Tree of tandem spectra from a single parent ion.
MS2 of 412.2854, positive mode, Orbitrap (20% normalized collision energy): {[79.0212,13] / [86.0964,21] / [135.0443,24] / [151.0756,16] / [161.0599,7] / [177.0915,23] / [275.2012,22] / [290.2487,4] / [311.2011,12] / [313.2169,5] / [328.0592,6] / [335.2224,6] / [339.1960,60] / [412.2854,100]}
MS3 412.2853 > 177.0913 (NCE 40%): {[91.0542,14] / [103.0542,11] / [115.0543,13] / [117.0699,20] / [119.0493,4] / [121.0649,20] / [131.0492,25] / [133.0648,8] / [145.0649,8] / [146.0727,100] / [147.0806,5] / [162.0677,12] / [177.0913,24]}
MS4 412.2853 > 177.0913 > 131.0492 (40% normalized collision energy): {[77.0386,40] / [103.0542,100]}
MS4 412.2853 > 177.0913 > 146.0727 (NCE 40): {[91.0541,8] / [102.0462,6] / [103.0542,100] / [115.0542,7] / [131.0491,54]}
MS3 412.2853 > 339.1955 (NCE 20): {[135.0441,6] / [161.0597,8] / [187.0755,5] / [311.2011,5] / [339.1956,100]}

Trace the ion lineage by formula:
C26H38NO3+ -(C15H25NO)-> C11H13O2+ -(C2H6O)-> C9H7O+
C26H38NO3+ -(C15H25NO)-> C11H13O2+ -(CH3O)-> C10H10O+
C26H38NO3+ -(C4H11N)-> C22H27O3+
adduct: [M+H]+
formula: C26H37NO3
class: Benzodioxoles
smiles: CC(C)CNC(=O)C=CC=CCCCCCCCCC=Cc1ccc2c(c1)OCO2
name: Brachystamide b
